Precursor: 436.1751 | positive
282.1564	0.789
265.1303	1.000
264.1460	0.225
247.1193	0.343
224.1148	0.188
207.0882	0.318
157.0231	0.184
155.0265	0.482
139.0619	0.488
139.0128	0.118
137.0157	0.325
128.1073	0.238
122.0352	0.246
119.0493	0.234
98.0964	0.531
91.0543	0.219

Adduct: [M+H]+
Candidate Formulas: C20H26ClN5O4 (+1.1 ppm), C12H30ClN7O6S (+2.6 ppm), C17H23FN9O2P (-4.2 ppm), C19H31FNO5PS (+7.7 ppm); 169 CHNOPSFCl formulas within 10 ppm
Formula: C20H26ClN5O4
Fragments: 282.1564 C12H20N5O3+, 265.1303 C12H17N4O3+, 247.1193 C12H15N4O2+, 207.0882 C9H11N4O2+, 155.0265 C8H8ClO+, 139.0619 C5H7N4O+, 137.0157 C8H6Cl+, 98.0964 C6H12N+
Groups: amide, alcohol, urea, benzene ring, morpholine, pyrazole, aryl chloride
Smiles: CC1CN(C(=O)Cn2cc(NC(=O)NC(CO)c3ccc(Cl)cc3)cn2)CC(C)O1
Instrument: Bruker timsTOF Pro 2
Collision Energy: 40 eV
Ccs: 219.3
